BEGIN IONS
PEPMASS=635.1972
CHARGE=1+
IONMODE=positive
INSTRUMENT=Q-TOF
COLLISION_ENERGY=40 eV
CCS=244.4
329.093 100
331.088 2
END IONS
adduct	[2M+Na]+
neutral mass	306.1038
formula	C15H18N2O3S
fragments	329.093 C15H18N2NaO3S+
